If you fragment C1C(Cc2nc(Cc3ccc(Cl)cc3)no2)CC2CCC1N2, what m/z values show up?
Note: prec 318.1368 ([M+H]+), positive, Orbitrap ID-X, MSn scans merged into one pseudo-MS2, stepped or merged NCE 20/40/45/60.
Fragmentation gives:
51.023 0.078
63.023 0.110
67.054 0.079
79.054 0.086
81.070 0.127
89.039 0.258
90.046 0.097
91.054 0.072
93.070 0.129
95.049 0.084
99.000 0.131
109.101 0.074
110.096 0.079
125.015 1.000
152.107 0.209
318.137 0.826
